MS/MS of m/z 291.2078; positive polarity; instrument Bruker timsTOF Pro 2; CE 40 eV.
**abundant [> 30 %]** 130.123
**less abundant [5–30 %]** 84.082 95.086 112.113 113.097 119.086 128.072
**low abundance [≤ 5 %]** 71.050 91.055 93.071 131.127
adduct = [M+H]+
neutral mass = 290.1994
fragments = 130.123 C7H16NO+, 112.113 C7H14N+, 95.086 C7H11+
formula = C17H26N2O2
rdbe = 6
groups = alcohol, urea, benzene ring, piperidine
smiles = Cc1ccc(CCNC(=O)N2CCCCC2CCO)cc1
